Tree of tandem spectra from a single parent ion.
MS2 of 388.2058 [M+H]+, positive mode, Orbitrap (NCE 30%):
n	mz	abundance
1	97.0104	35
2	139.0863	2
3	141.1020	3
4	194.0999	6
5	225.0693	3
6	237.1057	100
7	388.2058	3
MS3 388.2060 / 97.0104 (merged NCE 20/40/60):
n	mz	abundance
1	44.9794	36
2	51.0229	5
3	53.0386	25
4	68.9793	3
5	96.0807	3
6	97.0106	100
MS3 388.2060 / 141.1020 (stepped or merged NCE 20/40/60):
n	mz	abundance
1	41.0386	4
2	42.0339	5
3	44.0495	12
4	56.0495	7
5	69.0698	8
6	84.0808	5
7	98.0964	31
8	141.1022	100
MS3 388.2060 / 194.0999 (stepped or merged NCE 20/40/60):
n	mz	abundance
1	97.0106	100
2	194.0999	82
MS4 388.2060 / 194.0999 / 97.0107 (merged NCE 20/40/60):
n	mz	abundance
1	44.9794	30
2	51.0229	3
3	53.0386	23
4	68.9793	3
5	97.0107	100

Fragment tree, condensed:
C21H30N3O2S+, minus C16H25N3O2 gives C5H5S+
C21H30N3O2S+, minus C14H17NOS gives C7H13N2O+
C21H30N3O2S+, minus C10H14N2O2 gives C11H16NS+, minus C6H11N gives C5H5S+
Assigned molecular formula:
C21H29N3O2S
Resolved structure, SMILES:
C(Cc1ccc(OC)cc1)NC(=O)NCC1CCN(Cc2ccsc2)CC1
